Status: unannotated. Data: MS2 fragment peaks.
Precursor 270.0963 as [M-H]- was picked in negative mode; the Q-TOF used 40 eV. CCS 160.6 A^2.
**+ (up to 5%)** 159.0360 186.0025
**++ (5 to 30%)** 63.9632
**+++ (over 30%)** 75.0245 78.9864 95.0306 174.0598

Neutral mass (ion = [M-H]-): 270.0963 + 1.0073 = 271.1036 Da.
21 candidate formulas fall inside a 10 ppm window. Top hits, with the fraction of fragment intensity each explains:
C13H18FNO2S -2.4 ppm, 100%
C11H12F3N5 -3.3 ppm, 67%
C8H21N3O3S2 +4.2 ppm, 53%
C8H13F4N5O -7.5 ppm, 53%
C7H16F2N5O2P +9.6 ppm, 79%
C13H18FNO2S accounts for m/z 63.9632 as O2S-, something the runner-up C7H16F2N5O2P cannot do.
The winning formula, C13H18FNO2S, shows a -2.4 ppm deviation and RDBE 5.
Top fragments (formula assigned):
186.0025 C7H5FNO2S-, loss of C6H12
174.0598 C7H12NO2S-, loss of C6H5F
159.0360 C6H9NO2S-, loss of C7H8F
95.0306 C6H4F-, loss of C7H13NO2S
78.9864 CH3O2S-, loss of C12H14FN
75.0245 C6H3-, loss of C7H14FNO2S
63.9632 O2S-, loss of C13H17FN
Cleaved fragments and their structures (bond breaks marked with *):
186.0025 *C(NS(*)(=O)=O)c1ccccc1F
174.0598 *C(NS(C)(=O)=O)C1CCCC1
159.0360 *C(NS(*)(=O)=O)C1CCCC1
95.0306 *c1ccccc1F
Conclusion: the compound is CS(=O)(=O)NC(c1ccccc1F)C1CCCC1, formula C13H18FNO2S.
